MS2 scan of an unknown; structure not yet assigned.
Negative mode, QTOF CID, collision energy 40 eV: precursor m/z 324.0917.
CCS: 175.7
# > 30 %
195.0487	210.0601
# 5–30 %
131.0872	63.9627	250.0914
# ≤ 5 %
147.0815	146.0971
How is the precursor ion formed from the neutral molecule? [M-H]-
What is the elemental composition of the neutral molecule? C15H19NO5S
In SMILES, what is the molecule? O=C(O)C1(NS(=O)(=O)c2ccc3c(c2)CCCC3)CCOC1
